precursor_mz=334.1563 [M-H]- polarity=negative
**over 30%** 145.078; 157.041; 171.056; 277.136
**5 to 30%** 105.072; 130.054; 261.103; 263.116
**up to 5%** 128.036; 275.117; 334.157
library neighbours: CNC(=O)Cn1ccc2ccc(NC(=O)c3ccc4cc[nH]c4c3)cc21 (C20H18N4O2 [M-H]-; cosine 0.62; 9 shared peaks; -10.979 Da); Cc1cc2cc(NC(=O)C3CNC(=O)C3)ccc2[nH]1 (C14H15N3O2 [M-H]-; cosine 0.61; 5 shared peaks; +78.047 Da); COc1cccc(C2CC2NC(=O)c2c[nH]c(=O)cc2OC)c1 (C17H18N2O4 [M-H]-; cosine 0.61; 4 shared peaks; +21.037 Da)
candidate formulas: C20H21N3O2 (+0.6 ppm), C13H21N9S (-1.5 ppm), C13H26N3O5P (+7.7 ppm), C18H20F3N3 (+7.9 ppm), C10H24F3N5O2S (+9.8 ppm); 37 CHNOPSFCl formulas within 10 ppm
formula: C20H21N3O2
precursor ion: C20H20N3O2-
fragments: 277.136 C18H17N2O-; 171.056 C10H7N2O-; 157.041 C9H5N2O-; 145.078 C9H9N2-; 130.054 C8H6N2-
smiles: CNC(=O)Cn1ccc2ccc(NC(=O)c3ccc(C)cc3C)cc21
instrument: Bruker timsTOF Pro 2
collision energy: 40 eV
ccs: 186.8
